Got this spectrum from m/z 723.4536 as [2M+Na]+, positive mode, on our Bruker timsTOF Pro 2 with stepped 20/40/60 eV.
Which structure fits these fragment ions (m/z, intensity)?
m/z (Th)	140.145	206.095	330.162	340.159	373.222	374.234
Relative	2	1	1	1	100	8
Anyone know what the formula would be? C18H30N4O3
Translate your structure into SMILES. COC1CC(c2nnc(C)o2)N(C(=O)C(C(C)C)N2CCCCC2)C1
